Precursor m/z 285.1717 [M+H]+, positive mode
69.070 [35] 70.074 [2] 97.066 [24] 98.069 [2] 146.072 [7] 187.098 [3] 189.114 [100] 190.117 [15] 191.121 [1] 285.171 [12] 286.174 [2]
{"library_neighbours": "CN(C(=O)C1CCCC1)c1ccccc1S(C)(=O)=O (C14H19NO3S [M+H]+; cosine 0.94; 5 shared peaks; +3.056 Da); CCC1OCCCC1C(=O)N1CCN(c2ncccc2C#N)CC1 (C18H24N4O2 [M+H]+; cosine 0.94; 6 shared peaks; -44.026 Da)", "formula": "C16H20N4O", "fragments": "189.114 C10H13N4+; 187.098 C10H11N4+; 146.072 C8H8N3+; 97.066 C6H9O+; 69.070 C5H9+", "rdbe": "9", "smiles": "C1CCCC1C(=O)N1CCN(c2cccc(C#N)n2)CC1", "instrument": "Bruker timsTOF Pro 2", "collision_energy": "20 eV", "ccs": "172.1"}
